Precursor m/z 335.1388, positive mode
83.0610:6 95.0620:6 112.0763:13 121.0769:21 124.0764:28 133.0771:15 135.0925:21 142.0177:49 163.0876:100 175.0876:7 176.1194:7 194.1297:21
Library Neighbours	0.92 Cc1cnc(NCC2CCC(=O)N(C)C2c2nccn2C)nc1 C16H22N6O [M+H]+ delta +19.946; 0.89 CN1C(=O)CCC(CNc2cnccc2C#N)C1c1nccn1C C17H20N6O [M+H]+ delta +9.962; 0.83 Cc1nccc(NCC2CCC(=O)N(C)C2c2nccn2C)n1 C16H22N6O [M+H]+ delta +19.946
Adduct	[M+H]+
Formula	C15H19ClN6O
Smiles	CN1C(=O)CCC(CNc2ncc(Cl)cn2)C1c1nccn1C
Instrument	Bruker timsTOF Pro 2
Collision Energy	40 eV
Ccs	175.5
